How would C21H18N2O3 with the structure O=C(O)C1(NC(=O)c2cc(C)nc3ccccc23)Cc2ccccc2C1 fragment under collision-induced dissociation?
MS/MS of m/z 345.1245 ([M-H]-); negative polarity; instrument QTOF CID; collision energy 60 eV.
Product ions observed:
256.1130 → 5
254.0985 → 4
195.0585 → 2
158.0605 → 33
157.0524 → 5
156.0455 → 3
142.0662 → 100
140.0503 → 21
131.0500 → 9
130.0658 → 43
115.0548 → 50
